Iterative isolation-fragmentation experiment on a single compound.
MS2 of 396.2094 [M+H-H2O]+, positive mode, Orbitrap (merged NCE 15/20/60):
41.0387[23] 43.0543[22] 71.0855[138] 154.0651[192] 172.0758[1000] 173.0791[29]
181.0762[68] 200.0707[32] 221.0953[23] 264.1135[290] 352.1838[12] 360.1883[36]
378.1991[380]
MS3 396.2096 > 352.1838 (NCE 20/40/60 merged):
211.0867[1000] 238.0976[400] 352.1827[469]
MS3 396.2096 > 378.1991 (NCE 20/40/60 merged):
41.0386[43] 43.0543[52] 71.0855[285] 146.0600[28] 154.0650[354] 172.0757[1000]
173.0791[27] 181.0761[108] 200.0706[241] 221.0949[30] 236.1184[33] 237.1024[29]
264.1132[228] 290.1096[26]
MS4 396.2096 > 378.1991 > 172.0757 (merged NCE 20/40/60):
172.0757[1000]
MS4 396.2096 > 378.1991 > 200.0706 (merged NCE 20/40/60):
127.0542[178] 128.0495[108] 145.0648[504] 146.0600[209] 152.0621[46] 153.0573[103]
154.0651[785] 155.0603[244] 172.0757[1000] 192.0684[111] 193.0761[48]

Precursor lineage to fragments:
C21H27BN3O4+ -(C2H4O)-> C19H23BN3O3+
C21H27BN3O4+ -(H2O)-> C21H25BN3O3+
{"formula": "C21H28BN3O5", "name": "Delanzomib", "smiles": "CC(C)CC(NC(=O)C(NC(=O)c1cccc(-c2ccccc2)n1)C(C)O)B(O)O"}
